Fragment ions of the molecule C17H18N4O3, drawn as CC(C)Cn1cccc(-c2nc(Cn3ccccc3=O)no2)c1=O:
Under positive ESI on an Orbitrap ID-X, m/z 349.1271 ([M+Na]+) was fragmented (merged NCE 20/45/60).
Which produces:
349.1265 100
140.0337 12
196.0962 11
80.0490 11
122.0231 7
295.1052 7
153.0652 6
108.0439 5
178.0856 3
115.1226 3
97.0756 3
125.0704 2
